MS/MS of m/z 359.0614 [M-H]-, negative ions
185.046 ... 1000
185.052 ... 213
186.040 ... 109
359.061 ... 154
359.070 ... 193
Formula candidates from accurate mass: C11H20Cl2FN4O2P (+0.5 ppm), C16H13FN4O3S (-1.6 ppm), C12H22Cl2N2O4S (+2.6 ppm); 142 CHNOPSFCl formulas within 10 ppm. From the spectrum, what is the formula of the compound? C16H13FN4O3S. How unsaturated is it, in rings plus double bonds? 12. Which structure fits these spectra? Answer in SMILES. CS(=O)(=O)c1ccc(F)c(C(=O)Nc2cccc(-c3nnc[nH]3)c2)c1. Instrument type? Bruker timsTOF Pro 2. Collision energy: 20 eV. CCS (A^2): 199.2.
